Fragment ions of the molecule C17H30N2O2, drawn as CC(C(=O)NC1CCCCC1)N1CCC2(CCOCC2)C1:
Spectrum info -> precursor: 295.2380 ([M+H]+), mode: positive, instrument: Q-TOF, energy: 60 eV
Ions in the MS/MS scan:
abundant at m/z 168.139.
less abundant at m/z 67.054 79.054 81.070 91.054 95.086.
low abundance at m/z 72.081 77.039 93.070 97.065 105.070 107.086 110.097 124.113.
CCS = 179.4
